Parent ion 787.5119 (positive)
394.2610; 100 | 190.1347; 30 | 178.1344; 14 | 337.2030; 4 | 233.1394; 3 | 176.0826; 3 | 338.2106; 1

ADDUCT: [2M+H]+
NEUTRAL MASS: 393.2529
FORMULA: C23H31N5O
FRAGMENTS: 394.2610 C23H32N5O+; 190.1347 C11H16N3+; 178.1344 C10H16N3+
SMILES: CN1CCN(c2ccc(CNC(=O)N3CCC(Cc4ccccc4)C3)cn2)CC1
INSTRUMENT: Bruker timsTOF Pro 2
COLLISION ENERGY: stepped 20/40/60 eV
CCS: 278.0
